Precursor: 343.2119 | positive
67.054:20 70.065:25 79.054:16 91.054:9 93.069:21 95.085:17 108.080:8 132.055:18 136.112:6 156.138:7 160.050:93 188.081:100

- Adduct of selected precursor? [M+H]+
- Monoisotopic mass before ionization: 342.2056
- Formulas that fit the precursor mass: C14H27ClN8 (-0.3 ppm), C16H30ClF3N2 (-1.0 ppm), C18H30O6 (+1.1 ppm), C15H31FO7 (-2.2 ppm), C19H26N4O2 (-2.8 ppm); 18 CHNOPSFCl formulas within 5 ppm
- Composition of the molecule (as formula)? C19H26N4O2
- Proposed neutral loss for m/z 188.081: C9H17NO
- In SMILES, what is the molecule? CCn1ncc2ccc(NC(=O)N3CCCC3C3CCOCC3)cc21
- Which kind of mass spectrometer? Orbitrap ID-X
- CE: 60% (normalized)
